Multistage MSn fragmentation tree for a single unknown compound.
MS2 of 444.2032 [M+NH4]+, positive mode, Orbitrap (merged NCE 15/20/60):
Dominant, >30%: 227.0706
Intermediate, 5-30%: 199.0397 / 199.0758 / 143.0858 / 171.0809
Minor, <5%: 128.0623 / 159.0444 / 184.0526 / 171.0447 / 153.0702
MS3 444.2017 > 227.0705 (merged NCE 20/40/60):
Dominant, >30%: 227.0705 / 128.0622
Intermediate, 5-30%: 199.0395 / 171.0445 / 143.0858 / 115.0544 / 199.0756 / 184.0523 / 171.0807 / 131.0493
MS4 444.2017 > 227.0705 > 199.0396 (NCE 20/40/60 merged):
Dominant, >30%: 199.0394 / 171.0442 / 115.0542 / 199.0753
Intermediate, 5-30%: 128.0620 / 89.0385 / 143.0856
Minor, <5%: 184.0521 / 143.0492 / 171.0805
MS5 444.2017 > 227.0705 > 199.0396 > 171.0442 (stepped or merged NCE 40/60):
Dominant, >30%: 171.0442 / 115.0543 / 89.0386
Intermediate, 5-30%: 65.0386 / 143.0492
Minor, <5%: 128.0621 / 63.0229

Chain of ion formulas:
C24H30NO7+ -(C10H19NO4)-> C14H11O3+ -(C2H4)-> C12H7O3+ -(CO)-> C11H7O2+
{"formula": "C24H26O7", "name": "3'-Angeloyloxy-4'-senecioyloxy-2',3'-dihydrooroselol", "smiles": "CC=C(C)C(=O)OC1c2c(ccc3ccc(=O)oc23)OC1C(C)(C)OC(=O)C=C(C)C"}
